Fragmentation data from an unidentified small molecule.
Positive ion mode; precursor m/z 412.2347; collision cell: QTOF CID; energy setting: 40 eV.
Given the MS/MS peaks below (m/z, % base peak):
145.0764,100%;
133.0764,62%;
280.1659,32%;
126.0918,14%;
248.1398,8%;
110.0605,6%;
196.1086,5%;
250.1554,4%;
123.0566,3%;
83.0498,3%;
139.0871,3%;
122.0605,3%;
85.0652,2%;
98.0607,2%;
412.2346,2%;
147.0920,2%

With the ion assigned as [M+H]+, the free molecule has mass 412.2347 - 1.0073 = 411.2274.
Of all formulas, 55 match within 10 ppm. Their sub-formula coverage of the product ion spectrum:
C22H29N5O3 +0.9 ppm, 100%
C20H31F2N5S +1.5 ppm, 100%
C19H30FN5O4 -1.8 ppm, 100%
Coverage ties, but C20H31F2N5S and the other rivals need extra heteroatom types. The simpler C22H29N5O3 is right (+0.9 ppm; RDBE 11).
Fragment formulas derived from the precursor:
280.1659 C14H22N3O3+, loss of C8H8N2
248.1398 C13H18N3O2+, loss of C9H12N2O
196.1086 C9H14N3O2+, loss of C13H16N2O
145.0764 C9H9N2+, loss of C13H21N3O3
133.0764 C8H9N2+, loss of C14H21N3O3
126.0918 C7H12NO+, loss of C15H18N4O2
110.0605 C6H8NO+, loss of C16H22N4O2
We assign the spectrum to 4-methoxy-1-({8-methylimidazo[1,2-a]pyridin-3-yl}methyl)-4-[3-(oxan-4-yl)-1,2,4-oxadiazol-5-yl]piperidine, formula C22H29N5O3, SMILES COC1(c2nc(C3CCOCC3)no2)CCN(Cc2cnc3c(C)cccn23)CC1.
